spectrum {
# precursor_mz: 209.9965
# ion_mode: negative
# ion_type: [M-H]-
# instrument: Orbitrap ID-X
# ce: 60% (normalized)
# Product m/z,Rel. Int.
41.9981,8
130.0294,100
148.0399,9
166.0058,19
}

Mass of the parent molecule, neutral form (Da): 211.0036. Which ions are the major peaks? 166.0058 C8H5ClNO-; 130.0294 C8H4NO-; 41.9981 CNO-. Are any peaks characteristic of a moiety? 41.9981 = cyanate. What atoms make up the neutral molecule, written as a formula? C9H6ClNO3. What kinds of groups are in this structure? carboxylic acid; lactam; benzene ring; aryl chloride. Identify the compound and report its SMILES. O=C1Cc2cc(C(=O)O)c(Cl)cc2N1.
